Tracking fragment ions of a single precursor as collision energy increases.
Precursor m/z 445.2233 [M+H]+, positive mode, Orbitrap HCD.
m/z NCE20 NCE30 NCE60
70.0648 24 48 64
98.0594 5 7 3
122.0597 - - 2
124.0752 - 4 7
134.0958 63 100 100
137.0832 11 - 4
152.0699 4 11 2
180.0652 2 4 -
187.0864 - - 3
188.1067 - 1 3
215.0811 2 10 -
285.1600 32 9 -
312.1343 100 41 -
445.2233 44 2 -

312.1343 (C17H18N3O3+) is most intense at low collision energy but is overtaken by 134.0958 (C9H12N+) at high collision energy.
fragments	312.1343 C17H18N3O3+; 285.1600 C17H21N2O2+; 152.0699 C8H10NO2+; 134.0958 C9H12N+; 70.0648 C4H8N+
formula	C26H28N4O3
smiles	Cc1ccc(-c2noc(C3CCCN3C(=O)C3CC(=O)N(c4ccc(C)c(C)c4)C3)n2)cc1
name	1-(3,4-DIMETHYLPHENYL)-4-{2-[3-(4-METHYLPHENYL)-1,2,4-OXADIAZOL-5-YL]PYRROLIDINE-1-CARBONYL}PYRROLIDIN-2-ONE
